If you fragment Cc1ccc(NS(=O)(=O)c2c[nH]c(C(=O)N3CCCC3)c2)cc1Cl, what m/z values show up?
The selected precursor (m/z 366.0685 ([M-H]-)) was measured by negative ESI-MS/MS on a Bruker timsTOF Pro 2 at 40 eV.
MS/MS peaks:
Intense (30-100%) at m/z 163.088 [C9H11N2O-], 162.080.
Moderate (5-30%) at m/z 294.997 [C12H8ClN2O3S-], 226.043, 178.075.
Faint (0-5%) at m/z 139.019, 135.056 [C7H7N2O-].
CCS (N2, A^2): 186.2
